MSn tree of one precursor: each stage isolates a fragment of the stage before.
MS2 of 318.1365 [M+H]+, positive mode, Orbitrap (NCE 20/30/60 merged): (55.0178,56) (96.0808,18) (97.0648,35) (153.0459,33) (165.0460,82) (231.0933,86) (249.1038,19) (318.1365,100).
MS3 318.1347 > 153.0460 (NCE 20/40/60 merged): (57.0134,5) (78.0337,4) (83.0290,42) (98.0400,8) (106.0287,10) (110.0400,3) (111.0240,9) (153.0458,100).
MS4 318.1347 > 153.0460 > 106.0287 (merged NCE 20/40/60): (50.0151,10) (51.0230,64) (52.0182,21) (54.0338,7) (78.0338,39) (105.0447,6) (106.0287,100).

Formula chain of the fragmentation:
C15H17FN5O2+ -(C8H11N3O)-> C7H6FN2O+ -(CH2FN)-> C6H4NO+
Formula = C15H16FN5O2
Smiles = OC1(Cn2ccnn2)CCN(c2nc3c(F)cccc3o2)CC1
